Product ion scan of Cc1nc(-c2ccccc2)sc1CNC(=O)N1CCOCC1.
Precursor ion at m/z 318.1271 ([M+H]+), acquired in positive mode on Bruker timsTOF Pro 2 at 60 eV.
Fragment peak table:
Small [≤ 5 %] | 70.995	86.019	100.022 [C4H6NS+]	147.027	156.081	175.046 [C10H9NS+]	176.054 [C10H10NS+]
Medium [5–30 %] | 85.011	104.050	115.055	121.011
Large [> 30 %] | 188.054 [C11H10NS+]	189.061 [C11H11NS+]	231.059 [C12H11N2OS+]
Collision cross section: 179.5
